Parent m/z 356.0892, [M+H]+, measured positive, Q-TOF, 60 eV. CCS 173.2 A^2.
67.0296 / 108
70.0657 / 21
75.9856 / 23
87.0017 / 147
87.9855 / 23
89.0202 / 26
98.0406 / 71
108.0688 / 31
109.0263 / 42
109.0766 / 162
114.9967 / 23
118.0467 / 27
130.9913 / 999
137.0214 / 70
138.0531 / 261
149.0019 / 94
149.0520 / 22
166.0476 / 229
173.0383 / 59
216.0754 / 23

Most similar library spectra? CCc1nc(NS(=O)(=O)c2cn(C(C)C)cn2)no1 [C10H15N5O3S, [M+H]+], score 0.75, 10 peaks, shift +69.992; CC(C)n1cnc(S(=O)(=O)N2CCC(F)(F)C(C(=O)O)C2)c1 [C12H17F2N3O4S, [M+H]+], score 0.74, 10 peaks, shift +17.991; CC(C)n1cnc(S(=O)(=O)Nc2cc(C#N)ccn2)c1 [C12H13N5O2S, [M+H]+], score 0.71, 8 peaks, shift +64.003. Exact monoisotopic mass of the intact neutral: 355.0814. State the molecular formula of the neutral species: C12H16F3N3O4S. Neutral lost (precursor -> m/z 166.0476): C6H10N2O3S. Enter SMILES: CC(C)n1cnc(S(=O)(=O)N2CC(C(=O)O)C(C(F)(F)F)C2)c1.
